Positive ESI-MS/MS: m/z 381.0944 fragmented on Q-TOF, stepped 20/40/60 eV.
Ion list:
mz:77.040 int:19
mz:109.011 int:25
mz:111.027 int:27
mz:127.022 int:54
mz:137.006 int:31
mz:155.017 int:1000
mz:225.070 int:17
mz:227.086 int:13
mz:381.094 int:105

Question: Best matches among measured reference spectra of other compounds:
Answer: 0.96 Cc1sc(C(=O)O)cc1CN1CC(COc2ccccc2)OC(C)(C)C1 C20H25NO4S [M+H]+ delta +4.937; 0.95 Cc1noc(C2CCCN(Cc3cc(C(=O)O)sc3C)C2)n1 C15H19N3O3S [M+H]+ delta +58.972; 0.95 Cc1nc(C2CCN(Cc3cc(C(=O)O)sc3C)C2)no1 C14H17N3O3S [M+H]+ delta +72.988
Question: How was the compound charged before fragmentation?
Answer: [M+H]+
Question: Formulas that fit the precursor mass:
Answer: C17H20N2O4S2 (+1.8 ppm), C14H19ClF2N4O2S (-3.7 ppm), C12H13ClF4N8 (-4.4 ppm), C13H26ClFO5S2 (-6.0 ppm), C15H11F3N6O3 (+7.0 ppm); 176 CHNOPSFCl formulas within 10 ppm
Question: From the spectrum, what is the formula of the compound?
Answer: C17H20N2O4S2
Question: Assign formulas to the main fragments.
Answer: 155.017 C7H7O2S+; 137.006 C7H5OS+; 127.022 C6H7OS+
Question: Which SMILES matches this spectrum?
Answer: c1ccccc1S(=O)(=O)N1CCN(Cc2cc(C(=O)O)sc2C)CC1
